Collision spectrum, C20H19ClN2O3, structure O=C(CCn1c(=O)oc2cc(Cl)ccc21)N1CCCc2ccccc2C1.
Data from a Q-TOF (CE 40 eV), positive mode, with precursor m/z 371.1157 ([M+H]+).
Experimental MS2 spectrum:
Big peaks (30-100%) at m/z 182.0008 [C8H5ClNO2+].
Mid-size peaks (5-30%) at m/z 105.0703 [C8H9+] / 131.0860 [C10H11+] / 138.0110 [C7H5ClN+] / 148.1126 [C10H14N+] / 202.1236 [C13H16NO+] / 224.0118 [C10H7ClNO3+].
Small peaks (0-5%) at m/z 111.0001 / 170.0009 [C7H5ClNO2+].
